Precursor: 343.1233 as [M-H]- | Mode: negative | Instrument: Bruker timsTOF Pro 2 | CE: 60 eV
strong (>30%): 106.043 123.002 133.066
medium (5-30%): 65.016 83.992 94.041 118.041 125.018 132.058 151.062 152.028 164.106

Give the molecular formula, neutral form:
C17H20N4O2S
Structure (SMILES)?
CN(C(=O)NCc1cn2ccsc2n1)C(C)Cc1ccc(O)cc1
